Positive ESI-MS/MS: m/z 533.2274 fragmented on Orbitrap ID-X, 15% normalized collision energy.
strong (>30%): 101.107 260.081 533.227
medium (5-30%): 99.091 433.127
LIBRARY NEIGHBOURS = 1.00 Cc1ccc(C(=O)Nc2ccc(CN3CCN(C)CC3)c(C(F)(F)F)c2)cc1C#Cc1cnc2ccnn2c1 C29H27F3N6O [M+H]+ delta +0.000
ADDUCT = [M+H]+
NEUTRAL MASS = 532.2198
FORMULA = C29H27F3N6O
SMILES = Cc1ccc(C(=O)Nc2ccc(CN3CCN(C)CC3)c(C(F)(F)F)c2)cc1C#Cc1cnc2[nH]ncc2c1
